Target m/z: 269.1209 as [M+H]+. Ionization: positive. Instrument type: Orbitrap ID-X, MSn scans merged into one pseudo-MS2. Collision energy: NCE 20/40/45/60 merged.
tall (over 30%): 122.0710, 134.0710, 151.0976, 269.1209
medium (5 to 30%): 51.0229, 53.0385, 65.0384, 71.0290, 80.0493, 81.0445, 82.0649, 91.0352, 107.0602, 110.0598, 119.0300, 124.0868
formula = C12H14F2N4O
smiles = Nc1ncc2c(n1)CCN(C(=O)C1CC1C(F)F)C2
name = 6-[(1S,2S)-2-(difluoromethyl)cyclopropanecarbonyl]-5H,6H,7H,8H-pyrido[4,3-d]pyrimidin-2-amine
